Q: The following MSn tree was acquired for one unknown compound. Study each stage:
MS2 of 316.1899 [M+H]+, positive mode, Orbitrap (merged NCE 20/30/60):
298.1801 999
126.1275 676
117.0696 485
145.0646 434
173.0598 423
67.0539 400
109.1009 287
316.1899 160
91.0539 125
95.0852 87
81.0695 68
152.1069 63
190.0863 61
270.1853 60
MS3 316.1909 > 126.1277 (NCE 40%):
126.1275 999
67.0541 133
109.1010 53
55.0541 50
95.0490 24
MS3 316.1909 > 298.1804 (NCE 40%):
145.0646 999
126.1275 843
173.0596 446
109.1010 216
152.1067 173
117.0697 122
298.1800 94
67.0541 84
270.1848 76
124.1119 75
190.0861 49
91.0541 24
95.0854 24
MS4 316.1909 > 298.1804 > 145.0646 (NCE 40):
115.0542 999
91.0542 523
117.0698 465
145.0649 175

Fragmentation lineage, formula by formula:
C19H26NO3+ -(C11H10O3)-> C8H16N+
C19H26NO3+ -(H2O)-> C19H24NO2+ -(C9H15NO)-> C10H9O+
What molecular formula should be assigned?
C19H25NO3
Class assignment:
Phenylpropanoids and polyketides > Phenylpropanoic acids
Substance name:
Mitiglinide
Output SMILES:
O=C(O)C(CC(=O)N1CC2CCCCC2C1)Cc1ccccc1
